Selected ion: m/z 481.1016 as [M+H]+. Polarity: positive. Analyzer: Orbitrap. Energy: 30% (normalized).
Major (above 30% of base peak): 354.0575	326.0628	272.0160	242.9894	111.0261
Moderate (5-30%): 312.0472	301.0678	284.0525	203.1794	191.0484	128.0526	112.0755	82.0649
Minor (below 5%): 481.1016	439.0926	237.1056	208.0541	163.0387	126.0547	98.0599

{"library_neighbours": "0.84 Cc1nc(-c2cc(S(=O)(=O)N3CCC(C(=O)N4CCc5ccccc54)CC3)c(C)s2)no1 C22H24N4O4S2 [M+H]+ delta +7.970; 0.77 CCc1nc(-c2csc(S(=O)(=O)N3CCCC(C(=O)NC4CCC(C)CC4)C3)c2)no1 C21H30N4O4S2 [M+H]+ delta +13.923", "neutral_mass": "480.0960", "formula": "C20H24N4O4S3", "fragments": "354.0575 C14H16N3O4S2+; 326.0628 C13H16N3O3S2+; 272.0160 C9H10N3O3S2+; 242.9894 C8H7N2O3S2+; 111.0261 C6H7S+", "smiles": "Cc1nc(-c2cc(S(=O)(=O)N3CCC(C(=O)NCCc4cccs4)CC3)c(C)s2)no1"}
